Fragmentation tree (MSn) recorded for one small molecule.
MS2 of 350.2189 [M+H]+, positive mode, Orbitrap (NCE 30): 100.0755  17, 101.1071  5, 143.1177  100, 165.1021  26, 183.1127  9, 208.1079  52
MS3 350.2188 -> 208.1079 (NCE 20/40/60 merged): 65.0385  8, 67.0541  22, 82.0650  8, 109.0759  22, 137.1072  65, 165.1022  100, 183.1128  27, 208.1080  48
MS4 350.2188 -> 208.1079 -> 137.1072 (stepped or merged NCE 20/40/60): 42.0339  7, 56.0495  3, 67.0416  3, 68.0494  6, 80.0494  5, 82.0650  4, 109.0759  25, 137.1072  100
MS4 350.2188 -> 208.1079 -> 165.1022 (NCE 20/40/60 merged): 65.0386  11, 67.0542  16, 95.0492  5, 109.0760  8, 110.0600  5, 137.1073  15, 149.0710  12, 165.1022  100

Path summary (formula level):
C17H28N5O3+ -(C7H14N2O)-> C10H14N3O2+ -(C2HNO2)-> C8H13N2+
C17H28N5O3+ -(C7H14N2O)-> C10H14N3O2+ -(CHNO)-> C9H13N2O+
FORMULA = C17H27N5O3
SMILES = CCc1n[nH]c(=O)c(CNC(=O)N2CCCN(C(C)=O)CC2)c1CC
